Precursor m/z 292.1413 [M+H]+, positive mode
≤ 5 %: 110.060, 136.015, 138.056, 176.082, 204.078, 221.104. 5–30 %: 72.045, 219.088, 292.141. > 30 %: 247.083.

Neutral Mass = 291.1331
Formula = C13H17N5O3
Neutral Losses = C2H7N (dimethylamine or ethylamine) to 247.083
Groups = urea, piperidine
Name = N,N-dimethyl-4-[3-(1,3-oxazol-4-yl)-1,2,4-oxadiazol-5-yl]piperidine-1-carboxamide
Smiles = CN(C)C(=O)N1CCC(c2nc(-c3cocn3)no2)CC1
Instrument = Bruker timsTOF Pro 2
Collision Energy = 20 eV
Ccs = 161.7
